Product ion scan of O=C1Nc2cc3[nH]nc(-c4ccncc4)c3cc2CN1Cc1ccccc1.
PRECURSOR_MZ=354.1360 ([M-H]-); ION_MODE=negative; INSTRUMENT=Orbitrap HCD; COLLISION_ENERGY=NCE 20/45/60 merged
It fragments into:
MZ | 194.0719 | 206.0593 | 220.0749 | 221.0827 | 262.0725 | 354.1342
int | 36 | 3 | 6 | 62 | 6 | 100
